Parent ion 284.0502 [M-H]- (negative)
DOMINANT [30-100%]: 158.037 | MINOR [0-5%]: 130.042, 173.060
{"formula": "C14H11N3O2S", "smiles": "CC(=O)Nc1ccc(-c2noc(-c3ccsc3)n2)cc1", "instrument": "Bruker timsTOF Pro 2", "collision_energy": "40 eV", "ccs": "170.8"}
